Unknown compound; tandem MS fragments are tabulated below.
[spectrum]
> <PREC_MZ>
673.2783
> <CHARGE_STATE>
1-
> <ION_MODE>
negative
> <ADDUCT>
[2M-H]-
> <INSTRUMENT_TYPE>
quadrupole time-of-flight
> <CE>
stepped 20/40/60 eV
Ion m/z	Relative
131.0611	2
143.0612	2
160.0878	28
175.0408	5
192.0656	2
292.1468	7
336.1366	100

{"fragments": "336.1366 C19H18N3O3-, 292.1468 C18H18N3O-, 175.0408 C10H7O3-, 160.0878 C9H10N3-", "formula": "C19H19N3O3", "rdbe": "12", "groups": "carboxylic acid; amide; benzene ring; imidazole", "smiles": "O=C(CCc1ccc(C(=O)O)cc1)NCCc1nc2ccccc2[nH]1"}
